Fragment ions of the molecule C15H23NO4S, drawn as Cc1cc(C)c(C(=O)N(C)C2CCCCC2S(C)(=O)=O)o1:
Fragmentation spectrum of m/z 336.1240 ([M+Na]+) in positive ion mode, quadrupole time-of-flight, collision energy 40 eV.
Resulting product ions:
[79.0566, 110]  [80.0601, 63]  [109.0646, 70][C7H9O+]  [123.0440, 1000][C7H7O2+]  [234.1517, 65]  [256.1279, 68]
CCS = 176.8
